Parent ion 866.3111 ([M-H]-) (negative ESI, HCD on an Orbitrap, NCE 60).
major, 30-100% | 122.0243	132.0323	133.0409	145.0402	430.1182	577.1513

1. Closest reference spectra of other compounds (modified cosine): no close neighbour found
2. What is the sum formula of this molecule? C45H50ClN7O7S
3. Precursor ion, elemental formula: C45H49ClN7O7S-
4. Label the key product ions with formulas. 577.1513 C27H25N6O7S-; 133.0409 C7H5N2O-
5. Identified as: Venetoclax
6. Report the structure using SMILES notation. CC1(C)CCC(CN2CCN(c3ccc(C(=O)NS(=O)(=O)c4ccc(NCC5CCOCC5)c([N+](=O)[O-])c4)c(Oc4cnc5[nH]ccc5c4)c3)CC2)=C(c2ccc(Cl)cc2)C1
